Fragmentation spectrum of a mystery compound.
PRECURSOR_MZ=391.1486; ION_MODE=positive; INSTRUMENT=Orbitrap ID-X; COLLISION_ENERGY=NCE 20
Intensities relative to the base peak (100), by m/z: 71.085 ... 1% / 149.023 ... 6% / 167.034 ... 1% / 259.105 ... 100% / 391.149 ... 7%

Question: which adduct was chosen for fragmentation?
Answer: [M+H]+
Question: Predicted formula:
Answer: C15H18N8O5
Question: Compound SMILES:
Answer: CNC(=O)c1cnn(-c2nc(N)c3ncn(C4OC(CO)C(O)C4O)c3n2)c1
Question: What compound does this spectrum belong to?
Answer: Regadenoson
